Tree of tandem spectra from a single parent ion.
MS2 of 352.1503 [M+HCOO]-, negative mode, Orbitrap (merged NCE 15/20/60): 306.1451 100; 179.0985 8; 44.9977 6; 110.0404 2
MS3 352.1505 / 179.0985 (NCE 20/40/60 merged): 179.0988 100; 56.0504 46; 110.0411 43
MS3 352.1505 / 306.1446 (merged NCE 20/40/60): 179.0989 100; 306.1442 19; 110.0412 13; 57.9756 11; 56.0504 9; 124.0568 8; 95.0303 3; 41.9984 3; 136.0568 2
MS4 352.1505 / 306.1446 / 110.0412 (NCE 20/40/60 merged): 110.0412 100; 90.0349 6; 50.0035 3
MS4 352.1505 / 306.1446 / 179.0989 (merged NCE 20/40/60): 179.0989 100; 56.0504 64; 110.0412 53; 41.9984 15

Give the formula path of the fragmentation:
C17H23FN3O2S-, minus C7H11NO2S gives C10H12FN2-
C17H23FN3O2S-, minus CH2O2 gives C16H21FN3S-, minus C10H16N2S gives C6H5FN-
C17H23FN3O2S-, minus CH2O2 gives C16H21FN3S-, minus C6H9NS gives C10H12FN2-
1. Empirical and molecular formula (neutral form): C16H22FN3S
2. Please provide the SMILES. c1(F)ccc(N2CCN(C(=S)NC3CCCC3)CC2)cc1
